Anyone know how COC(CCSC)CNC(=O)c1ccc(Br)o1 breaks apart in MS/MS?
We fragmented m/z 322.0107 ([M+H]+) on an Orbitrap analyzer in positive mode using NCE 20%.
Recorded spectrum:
# intense
241.981, 289.984
# moderate
61.010, 70.065, 101.042, 134.060, 158.944, 162.055, 172.923
# faint
110.060, 133.068
